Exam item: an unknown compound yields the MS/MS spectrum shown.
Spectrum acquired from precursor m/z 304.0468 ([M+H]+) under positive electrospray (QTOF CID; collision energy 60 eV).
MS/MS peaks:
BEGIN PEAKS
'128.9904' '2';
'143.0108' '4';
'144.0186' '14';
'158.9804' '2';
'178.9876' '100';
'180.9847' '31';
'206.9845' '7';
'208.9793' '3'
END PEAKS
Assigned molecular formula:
C12H9ClF3N3O
SMILES:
C(F)(F)(F)c1cc(Cl)cc(C(=O)Nc2cnn(C)c2)c1
